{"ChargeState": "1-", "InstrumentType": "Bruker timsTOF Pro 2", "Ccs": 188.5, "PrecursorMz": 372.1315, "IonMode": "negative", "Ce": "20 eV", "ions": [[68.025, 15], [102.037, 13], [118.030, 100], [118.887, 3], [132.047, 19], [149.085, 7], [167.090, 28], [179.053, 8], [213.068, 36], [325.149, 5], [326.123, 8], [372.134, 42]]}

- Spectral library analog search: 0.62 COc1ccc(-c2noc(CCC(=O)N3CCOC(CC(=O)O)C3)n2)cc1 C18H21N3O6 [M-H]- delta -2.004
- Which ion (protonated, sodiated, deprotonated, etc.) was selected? [M+HCOO]-
- Enter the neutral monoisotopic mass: 327.1331
- Formula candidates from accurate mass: C16H17N5O3 (+0.5 ppm), C13H26FNO3S2 (-1.6 ppm), C9H23ClN7O2P (-2.0 ppm); 40 CHNOPSFCl formulas within 10 ppm
- Formula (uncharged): C16H17N5O3
- Precursor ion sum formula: C17H18N5O5-
- For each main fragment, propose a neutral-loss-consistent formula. 213.068 C12H9N2O2-; 132.047 C8H6NO-; 118.030 C7H4NO-
- Suggested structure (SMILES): c1(C#N)ccc(OCC(=O)N2CCOC(Cn3ccnn3)C2)cc1
- Annotated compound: 4-(2-oxo-2-{2-[(1H-1,2,3-triazol-1-yl)methyl]morpholin-4-yl}ethoxy)benzonitrile
